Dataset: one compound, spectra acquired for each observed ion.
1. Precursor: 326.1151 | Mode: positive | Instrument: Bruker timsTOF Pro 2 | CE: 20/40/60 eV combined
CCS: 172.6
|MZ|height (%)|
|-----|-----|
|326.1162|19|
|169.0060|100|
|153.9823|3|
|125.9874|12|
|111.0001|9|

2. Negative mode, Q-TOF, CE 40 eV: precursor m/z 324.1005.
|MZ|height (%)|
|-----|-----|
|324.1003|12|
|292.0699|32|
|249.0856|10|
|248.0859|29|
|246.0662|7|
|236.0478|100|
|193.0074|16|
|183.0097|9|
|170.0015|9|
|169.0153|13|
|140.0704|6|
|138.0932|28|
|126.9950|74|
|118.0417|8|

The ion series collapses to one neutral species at 325.1078 from 326.1151 as [M+H]+; 325.1078 from 324.1005 as [M-H]-.
formula: C16H20ClNO4
fragments: from the [M+H]+ precursor, 169.0060 C8H6ClO2+, 125.9874 C6H3ClO+, 111.0001 C6H4Cl+
smiles: c1cc(Cl)cc(OC)c1C(=O)N1CCCC(CCC(=O)O)C1
